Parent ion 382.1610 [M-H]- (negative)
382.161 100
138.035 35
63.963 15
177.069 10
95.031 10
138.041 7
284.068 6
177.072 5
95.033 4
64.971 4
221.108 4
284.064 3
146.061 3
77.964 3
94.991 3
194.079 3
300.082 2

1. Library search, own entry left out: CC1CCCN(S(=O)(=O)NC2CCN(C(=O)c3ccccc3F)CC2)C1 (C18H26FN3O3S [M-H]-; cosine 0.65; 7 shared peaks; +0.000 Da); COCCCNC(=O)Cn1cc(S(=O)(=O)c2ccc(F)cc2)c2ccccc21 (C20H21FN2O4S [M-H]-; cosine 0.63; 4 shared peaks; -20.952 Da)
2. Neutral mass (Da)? 383.1679
3. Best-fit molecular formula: C18H26FN3O3S
4. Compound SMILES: CC1CCCCN1S(=O)(=O)NC1CCN(C(=O)c2ccccc2F)CC1
5. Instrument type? Bruker timsTOF Pro 2
6. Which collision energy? 40 eV
7. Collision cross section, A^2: 194.7
